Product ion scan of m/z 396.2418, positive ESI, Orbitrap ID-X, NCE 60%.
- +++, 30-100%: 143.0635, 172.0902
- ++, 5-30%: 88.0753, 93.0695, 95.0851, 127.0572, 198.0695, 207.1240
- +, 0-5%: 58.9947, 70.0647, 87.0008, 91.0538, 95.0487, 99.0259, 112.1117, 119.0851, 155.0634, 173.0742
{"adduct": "[M+H]+", "formula": "C19H33N5O2S", "smiles": "CC(C)(C)c1nnc(CNC(=O)NCC2(N3CCOCC3)CCCCC2)s1"}
